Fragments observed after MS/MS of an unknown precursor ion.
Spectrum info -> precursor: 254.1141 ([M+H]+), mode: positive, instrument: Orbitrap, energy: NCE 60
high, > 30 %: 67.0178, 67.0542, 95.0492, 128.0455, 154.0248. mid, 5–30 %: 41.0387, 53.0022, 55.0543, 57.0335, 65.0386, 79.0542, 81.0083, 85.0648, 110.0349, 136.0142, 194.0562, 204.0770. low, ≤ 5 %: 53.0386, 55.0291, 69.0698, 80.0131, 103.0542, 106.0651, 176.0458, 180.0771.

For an [M+H]+ ion, the uncharged species has mass 254.1141 - 1.0073 = 253.1068 Da.
8 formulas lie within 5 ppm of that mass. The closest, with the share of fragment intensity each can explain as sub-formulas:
C11H15N3O4 +2.2 ppm, 98%
C8H16FN3O5 -2.3 ppm, 23%
C12H11N7 -3.0 ppm, 22%
C9H17F2N3OS +3.1 ppm, 75%
Annotation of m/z 128.0455 as C4H6N3O2+ requires C11H15N3O4; C9H17F2N3OS cannot supply it.
Selected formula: C11H15N3O4 (error +2.2 ppm, RDBE 6).
Formulas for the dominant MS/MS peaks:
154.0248 C5H4N3O3+, loss of C6H12O
128.0455 C4H6N3O2+, loss of C7H10O2
95.0492 C6H7O+, loss of C5H9N3O3
85.0648 C5H9O+, loss of C6H7N3O3
81.0083 C3HN2O+, loss of C8H15NO3
67.0542 C5H7+, loss of C6H9N3O4
67.0178 C4H3O+, loss of C7H13N3O3
Suggested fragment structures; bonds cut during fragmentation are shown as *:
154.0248 *C(=O)Nc1cc(C(=O)O)[nH]n1
128.0455 *Nc1cc(C(=O)O)[nH]n1
95.0492 *C(=O)CC1(*)CCC1
85.0648 *C1(OC)CCC1
Taken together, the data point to 5-[2-(1-methoxycyclobutyl)acetamido]-1H-pyrazole-3-carboxylic acid (C11H15N3O4; COC1(CC(=O)Nc2cc(C(=O)O)[nH]n2)CCC1).
